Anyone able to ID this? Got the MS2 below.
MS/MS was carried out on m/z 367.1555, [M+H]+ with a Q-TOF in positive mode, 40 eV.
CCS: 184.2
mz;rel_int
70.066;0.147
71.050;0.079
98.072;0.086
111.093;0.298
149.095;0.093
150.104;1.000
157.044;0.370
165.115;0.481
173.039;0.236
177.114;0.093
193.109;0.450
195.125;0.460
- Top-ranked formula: C15H22N6O3S
- What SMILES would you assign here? CC(C)c1nc(S(=O)(=O)NC2CCCN(c3ccnn3C)C2=O)c[nH]1
